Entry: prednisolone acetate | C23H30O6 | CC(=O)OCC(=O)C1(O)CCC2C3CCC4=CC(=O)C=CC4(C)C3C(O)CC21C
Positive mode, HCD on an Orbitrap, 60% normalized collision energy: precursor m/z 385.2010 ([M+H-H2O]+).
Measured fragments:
[43.0177,70] "C2H3O+"
[81.0695,12] "C6H9+"
[91.0539,30] "C7H7+"
[93.0695,14] "C7H9+"
[105.0695,26] "C8H9+"
[119.0853,31] "C9H11+"
[121.0644,64] "C8H9O+"
[135.0803,14] "C9H11O+"
[145.0648,14] "C10H9O+"
[147.0802,100] "C10H11O+"
[158.0723,17] "C11H10O+"
[159.0799,13] "C11H11O+"
[171.0803,46] "C12H11O+"
[173.0959,30] "C12H13O+"
[209.0962,14] "C15H13O+"
[223.1113,16] "C16H15O+"
